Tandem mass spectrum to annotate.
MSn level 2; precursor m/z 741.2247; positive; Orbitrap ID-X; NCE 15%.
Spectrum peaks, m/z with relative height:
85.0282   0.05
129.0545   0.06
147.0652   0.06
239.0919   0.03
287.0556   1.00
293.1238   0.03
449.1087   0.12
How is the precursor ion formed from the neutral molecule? [M+H]+. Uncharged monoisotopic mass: 740.2164. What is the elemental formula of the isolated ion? C33H41O19+. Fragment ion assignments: 449.1087 C21H21O11+; 287.0556 C15H11O6+; 129.0545 C6H9O3+. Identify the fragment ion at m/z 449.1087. C21H21O11+. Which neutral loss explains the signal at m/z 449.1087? C12H20O8. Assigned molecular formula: C33H40O19. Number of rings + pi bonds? 14. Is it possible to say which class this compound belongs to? Flavonoids / Flavonoid glycosides. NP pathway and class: Shikimates and Phenylpropanoids; Flavonoids; Flavonols. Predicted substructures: phenol; alcohol; glycoside; benzene ring. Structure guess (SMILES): CC1OC(OCC2OC(Oc3c(-c4ccc(O)cc4)oc4cc(O)cc(O)c4c3=O)C(OC3OC(C)C(O)C(O)C3O)C(O)C2O)C(O)C(O)C1O. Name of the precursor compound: Clitorin.
